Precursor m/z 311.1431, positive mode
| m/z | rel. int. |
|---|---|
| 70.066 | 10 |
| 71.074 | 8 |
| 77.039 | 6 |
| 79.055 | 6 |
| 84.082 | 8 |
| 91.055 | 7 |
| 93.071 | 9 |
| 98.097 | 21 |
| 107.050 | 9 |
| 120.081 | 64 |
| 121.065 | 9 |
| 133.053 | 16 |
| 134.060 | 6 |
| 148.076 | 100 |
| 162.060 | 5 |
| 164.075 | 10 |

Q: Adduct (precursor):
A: [M+H]+
Q: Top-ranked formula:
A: C15H22N2O3S
Q: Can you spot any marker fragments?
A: 70.066 = pyrrolinium (proline/pyrrolidine immonium)
Q: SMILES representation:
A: Cc1ccc2c(c1)OCCN2S(=O)(=O)CCN1CCCC1
Q: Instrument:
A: Bruker timsTOF Pro 2
Q: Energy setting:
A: 40 eV
Q: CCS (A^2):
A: 167.7
